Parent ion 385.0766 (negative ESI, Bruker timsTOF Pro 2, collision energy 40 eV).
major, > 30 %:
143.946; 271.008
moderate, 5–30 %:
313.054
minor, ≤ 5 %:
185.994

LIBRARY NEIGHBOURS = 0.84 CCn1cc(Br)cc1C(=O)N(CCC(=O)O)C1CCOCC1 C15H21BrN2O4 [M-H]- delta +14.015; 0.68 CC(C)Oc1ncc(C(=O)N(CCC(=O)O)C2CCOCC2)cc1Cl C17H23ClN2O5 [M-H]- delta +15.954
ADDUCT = [M-H]-
FORMULA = C16H23BrN2O4
SMILES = CC(C)n1cc(Br)cc1C(=O)N(CCC(=O)O)CC1CCCO1
